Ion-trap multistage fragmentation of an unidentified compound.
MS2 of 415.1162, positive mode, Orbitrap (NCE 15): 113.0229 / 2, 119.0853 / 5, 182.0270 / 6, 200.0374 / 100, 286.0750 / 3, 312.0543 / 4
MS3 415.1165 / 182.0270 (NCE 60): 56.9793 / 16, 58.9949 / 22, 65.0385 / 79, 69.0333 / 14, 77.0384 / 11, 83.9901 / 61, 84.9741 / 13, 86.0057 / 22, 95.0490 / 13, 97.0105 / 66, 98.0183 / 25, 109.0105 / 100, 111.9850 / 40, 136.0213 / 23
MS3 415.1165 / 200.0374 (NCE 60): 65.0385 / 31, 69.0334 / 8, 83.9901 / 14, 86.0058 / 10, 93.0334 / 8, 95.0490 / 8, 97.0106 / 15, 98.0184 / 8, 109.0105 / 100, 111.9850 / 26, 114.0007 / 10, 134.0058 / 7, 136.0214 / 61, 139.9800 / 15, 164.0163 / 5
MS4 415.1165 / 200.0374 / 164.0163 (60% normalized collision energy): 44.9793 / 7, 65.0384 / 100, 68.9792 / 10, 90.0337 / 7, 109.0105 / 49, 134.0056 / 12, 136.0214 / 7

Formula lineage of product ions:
C17H23N2O8S+, minus C9H15NO6 gives C8H8NO2S+
C17H23N2O8S+, minus C9H13NO5 gives C8H10NO3S+, minus H4O2 gives C8H6NOS+
How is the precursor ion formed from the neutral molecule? [M+NH4]+. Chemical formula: C17H19NO8S. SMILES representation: Cc1oc(=O)oc1COC(=O)C1=C(C2CCCO2)SC2C(C(C)O)C(=O)N12. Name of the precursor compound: Faropenem daloxate.
